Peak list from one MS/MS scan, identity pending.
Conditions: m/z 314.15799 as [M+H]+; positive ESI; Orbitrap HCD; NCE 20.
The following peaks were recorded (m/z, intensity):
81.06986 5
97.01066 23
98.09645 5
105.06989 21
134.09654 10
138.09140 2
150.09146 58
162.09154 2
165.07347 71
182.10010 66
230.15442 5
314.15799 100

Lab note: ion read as [M+H]+, so M = 314.15799 - 1.0073 = 313.1507 Da.
Searched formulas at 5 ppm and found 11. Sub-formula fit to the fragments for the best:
C16H24FNO2S -1.5 ppm, 100%
C19H23NOS +2.2 ppm, 100%
C11H19N7O4 +2.8 ppm, 90%
C9H21F2N7OS +3.4 ppm, 67%
Tied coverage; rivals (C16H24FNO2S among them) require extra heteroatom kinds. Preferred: C19H23NOS, +2.2 ppm, RDBE 9.
Assigned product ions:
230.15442 C15H20NO+, loss of C4H4S
182.10010 C10H16NS+, loss of C9H8O
165.07347 C10H13S+, loss of C9H11NO
150.09146 C9H12NO+, loss of C10H12S
134.09654 C9H12N+, loss of C10H12OS
105.06989 C8H9+, loss of C11H15NOS
98.09645 C6H12N+, loss of C13H12OS
97.01066 C5H5S+, loss of C14H19NO
81.06986 C6H9+, loss of C13H15NOS
Substructures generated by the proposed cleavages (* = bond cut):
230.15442 *C1(CNC(=O)Cc2cccc(C)c2)CCCC1
182.10010 *NCC1(c2ccsc2)CCCC1
165.07347 *CC1(c2ccsc2)CCCC1
150.09146 *NC(=O)Cc1cccc(C)c1
Spectrum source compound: Cc1cccc(CC(=O)NCC2(c3ccsc3)CCCC2)c1, C19H23NOS.
